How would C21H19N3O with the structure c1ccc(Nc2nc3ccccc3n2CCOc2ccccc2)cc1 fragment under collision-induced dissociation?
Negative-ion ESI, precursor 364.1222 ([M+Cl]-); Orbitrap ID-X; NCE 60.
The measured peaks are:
      Mass     Height
---------------------
   93.0340        100
  208.0872         11
  234.1028          5
